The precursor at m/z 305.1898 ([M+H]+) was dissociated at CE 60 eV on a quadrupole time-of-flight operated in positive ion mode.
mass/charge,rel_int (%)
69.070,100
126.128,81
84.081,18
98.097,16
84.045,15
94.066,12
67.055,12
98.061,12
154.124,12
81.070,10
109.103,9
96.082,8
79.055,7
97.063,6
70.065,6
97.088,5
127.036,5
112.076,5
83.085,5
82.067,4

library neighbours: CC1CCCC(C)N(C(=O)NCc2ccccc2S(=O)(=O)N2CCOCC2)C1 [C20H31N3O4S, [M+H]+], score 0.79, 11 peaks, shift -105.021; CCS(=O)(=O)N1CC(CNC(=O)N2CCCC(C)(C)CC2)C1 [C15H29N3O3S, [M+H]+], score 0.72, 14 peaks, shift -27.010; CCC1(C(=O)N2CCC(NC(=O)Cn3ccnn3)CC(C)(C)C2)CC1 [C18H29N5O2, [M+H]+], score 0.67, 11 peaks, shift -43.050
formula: C14H28N2O3S
fragments: 126.128 C8H16N+; 84.081 C5H10N+; 69.070 C5H9+
smiles: S(=O)(=O)(CC)CC(C)NC(=O)N1CC(C)CCCC1C
name: N-[1-(ethanesulfonyl)propan-2-yl]-2,6-dimethylazepane-1-carboxamide
